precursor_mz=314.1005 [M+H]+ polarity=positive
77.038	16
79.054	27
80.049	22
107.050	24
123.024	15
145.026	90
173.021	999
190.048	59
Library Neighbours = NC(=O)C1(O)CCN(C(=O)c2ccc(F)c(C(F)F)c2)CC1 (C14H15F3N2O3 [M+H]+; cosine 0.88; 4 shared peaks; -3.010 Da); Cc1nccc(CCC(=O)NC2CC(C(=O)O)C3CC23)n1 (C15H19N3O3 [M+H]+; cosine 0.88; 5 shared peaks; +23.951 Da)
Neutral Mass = 313.0926
Candidate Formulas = C10H20NO8P (+1.8 ppm), C15H14F3NO3 (+2.1 ppm), C9H17ClFN5O4 (-6.7 ppm); 53 CHNOPSFCl formulas within 10 ppm
Formula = C15H14F3NO3
Smiles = c1cc(C(F)F)cc(F)c1C(=O)N1C2CCC1C(C(=O)O)C2
Instrument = Bruker timsTOF Pro 2
Collision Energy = 40 eV
Ccs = 164.1
